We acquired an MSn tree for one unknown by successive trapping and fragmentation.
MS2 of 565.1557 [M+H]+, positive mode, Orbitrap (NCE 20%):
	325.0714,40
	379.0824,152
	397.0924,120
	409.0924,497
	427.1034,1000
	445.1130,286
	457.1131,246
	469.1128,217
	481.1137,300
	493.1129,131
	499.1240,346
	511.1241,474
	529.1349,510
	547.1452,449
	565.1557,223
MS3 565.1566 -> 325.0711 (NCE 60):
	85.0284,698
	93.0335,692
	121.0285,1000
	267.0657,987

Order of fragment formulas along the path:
C26H29O14+ -(C8H16O8)-> C18H13O6+
Formula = C26H28O14
Class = Flavonoids / Flavonoid glycosides
Np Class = Shikimates and Phenylpropanoids / Flavonoids / Flavones
Name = Corymboside
Smiles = O=c1cc(-c2ccc(O)cc2)oc2c(C3OC(CO)C(O)C(O)C3O)c(O)c(C3OCC(O)C(O)C3O)c(O)c12
